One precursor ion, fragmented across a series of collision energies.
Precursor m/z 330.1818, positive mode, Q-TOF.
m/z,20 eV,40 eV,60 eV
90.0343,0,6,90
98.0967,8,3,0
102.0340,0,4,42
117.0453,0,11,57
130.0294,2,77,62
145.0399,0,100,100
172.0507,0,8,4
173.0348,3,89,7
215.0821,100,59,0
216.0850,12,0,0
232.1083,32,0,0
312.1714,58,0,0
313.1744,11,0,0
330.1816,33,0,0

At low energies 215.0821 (C12H11N2O2+) dominates the spectrum; 145.0399 (C8H5N2O+) does so at high energies.
- By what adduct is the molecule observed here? [M+H]+
- Annotate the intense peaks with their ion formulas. 312.1714 C18H22N3O2+; 232.1083 C12H14N3O2+; 215.0821 C12H11N2O2+; 173.0348 C9H5N2O2+; 145.0399 C8H5N2O+; 130.0294 C8H4NO+; 117.0453 C7H5N2+
- Neutral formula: C18H23N3O3
- Identify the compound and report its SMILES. CC(C)n1nc(C(=O)NC2CCCCC2O)c2ccccc2c1=O
